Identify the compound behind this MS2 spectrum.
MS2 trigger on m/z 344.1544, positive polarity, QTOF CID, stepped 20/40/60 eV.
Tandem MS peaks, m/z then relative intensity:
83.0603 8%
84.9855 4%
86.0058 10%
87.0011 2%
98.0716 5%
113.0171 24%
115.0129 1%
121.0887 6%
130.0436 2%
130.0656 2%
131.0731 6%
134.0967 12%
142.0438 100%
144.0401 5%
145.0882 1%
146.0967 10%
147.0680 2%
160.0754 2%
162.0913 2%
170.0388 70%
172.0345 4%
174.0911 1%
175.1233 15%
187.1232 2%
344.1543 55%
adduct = [M+H]+
formula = C17H21N5OS
smiles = CCc1nnc(SCC(=O)N(CCC#N)c2cc(C)cc(C)c2)[nH]1
